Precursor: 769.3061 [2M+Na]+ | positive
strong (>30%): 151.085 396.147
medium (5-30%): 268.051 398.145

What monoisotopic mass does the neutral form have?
373.1572
From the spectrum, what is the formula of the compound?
C18H23N5O2S
Q: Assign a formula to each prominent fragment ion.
151.085 C6H12N2NaO+
Report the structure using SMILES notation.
CN1CCCN(C(=O)Nc2nnc(C(C)(C)c3ccccc3)s2)CC1=O
MS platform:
Bruker timsTOF Pro 2
Which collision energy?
40 eV
Collision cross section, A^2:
259.1
